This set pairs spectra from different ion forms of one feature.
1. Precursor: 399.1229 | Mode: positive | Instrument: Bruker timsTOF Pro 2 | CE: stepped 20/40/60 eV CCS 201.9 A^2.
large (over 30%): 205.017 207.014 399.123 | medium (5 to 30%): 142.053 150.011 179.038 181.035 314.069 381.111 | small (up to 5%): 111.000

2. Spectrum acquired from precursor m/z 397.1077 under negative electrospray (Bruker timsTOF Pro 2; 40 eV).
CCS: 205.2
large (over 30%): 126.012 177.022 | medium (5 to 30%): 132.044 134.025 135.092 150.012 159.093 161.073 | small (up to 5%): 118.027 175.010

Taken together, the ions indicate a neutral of 398.1156 from 399.1229 as [M+H]+; 398.1150 from 397.1077 as [M-H]-.
formula	C20H19ClN4O3
fragments	from the [M-H]- precursor, 177.022 C9H6ClN2-, 161.073 C9H9N2O-, 135.092 C8H11N2-, 134.025 C7H4NO2-, 132.044 C8H6NO-
smiles	CCNC(=O)COc1cccc(NC(=O)c2cnn(-c3cccc(Cl)c3)c2)c1
